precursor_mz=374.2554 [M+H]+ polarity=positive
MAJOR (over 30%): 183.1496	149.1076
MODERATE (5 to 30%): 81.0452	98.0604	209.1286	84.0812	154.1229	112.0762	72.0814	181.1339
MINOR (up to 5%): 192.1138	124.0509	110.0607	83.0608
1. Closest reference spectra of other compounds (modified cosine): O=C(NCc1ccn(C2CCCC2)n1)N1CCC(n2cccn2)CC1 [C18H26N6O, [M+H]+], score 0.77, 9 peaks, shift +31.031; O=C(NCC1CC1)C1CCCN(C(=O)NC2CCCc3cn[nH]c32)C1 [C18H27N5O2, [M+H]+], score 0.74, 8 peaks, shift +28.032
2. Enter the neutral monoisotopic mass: 373.2478
3. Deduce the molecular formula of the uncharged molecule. C20H31N5O2
4. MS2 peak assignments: 209.1286 C11H17N2O2+; 183.1496 C10H19N2O+; 149.1076 C9H13N2+; 98.0604 C5H8NO+; 81.0452 C4H5N2+
5. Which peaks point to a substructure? 84.0812 = tetrahydropyridinium (piperidine type)
6. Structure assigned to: N-[(1-cyclopentyl-1H-pyrazol-3-yl)methyl]-3-(pyrrolidine-1-carbonyl)piperidine-1-carboxamide
7. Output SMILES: O=C(NCc1ccn(C2CCCC2)n1)N1CCCC(C(=O)N2CCCC2)C1
8. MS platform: Bruker timsTOF Pro 2
9. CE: 40 eV
10. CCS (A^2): 194.1
